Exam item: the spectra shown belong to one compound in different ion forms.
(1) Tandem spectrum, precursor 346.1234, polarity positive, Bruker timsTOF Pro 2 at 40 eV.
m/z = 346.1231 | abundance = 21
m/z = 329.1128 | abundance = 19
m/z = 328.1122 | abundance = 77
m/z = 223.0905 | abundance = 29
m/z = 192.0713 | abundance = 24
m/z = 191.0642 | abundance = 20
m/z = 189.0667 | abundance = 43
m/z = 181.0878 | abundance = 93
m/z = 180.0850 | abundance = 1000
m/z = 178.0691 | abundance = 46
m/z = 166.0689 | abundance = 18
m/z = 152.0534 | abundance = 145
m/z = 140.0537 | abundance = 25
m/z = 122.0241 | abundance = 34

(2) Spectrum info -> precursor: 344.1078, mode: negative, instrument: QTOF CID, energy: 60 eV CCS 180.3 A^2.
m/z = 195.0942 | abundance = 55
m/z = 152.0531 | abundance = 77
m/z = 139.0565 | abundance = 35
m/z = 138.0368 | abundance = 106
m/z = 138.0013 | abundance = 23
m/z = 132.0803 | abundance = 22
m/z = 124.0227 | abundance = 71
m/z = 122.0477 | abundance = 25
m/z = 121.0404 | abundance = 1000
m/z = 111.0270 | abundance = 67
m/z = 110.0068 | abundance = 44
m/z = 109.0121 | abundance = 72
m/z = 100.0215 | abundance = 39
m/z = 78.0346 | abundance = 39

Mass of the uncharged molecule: 345.1161 from 346.1234 as [M+H]+, 345.1151 from 344.1078 as [M-H]-.
Formula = C17H19N3O3S
Fragments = from the [M+H]+ precursor, 328.1122 C17H18N3O2S+; 189.0667 C10H9N2O2+; 180.0850 C10H14NS+; 178.0691 C10H12NS+; 152.0534 C8H10NS+
Smiles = O=C(O)c1ccc(C(=O)NCCCc2nc3c(s2)CCCC3)nc1
